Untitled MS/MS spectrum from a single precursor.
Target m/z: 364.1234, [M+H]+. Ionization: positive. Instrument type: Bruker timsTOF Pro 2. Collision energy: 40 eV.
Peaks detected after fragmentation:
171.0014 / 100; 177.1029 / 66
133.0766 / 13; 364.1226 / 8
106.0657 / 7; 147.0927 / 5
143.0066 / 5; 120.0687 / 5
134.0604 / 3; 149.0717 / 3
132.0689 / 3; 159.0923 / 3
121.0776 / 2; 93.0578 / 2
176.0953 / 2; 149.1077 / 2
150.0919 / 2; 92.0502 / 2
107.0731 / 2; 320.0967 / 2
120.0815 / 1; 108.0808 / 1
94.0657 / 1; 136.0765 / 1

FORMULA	C18H19ClFN3O2
SMILES	C(=O)(NCc1cccc(N2CCOCC2)n1)c1ccc(C)c(Cl)c1F
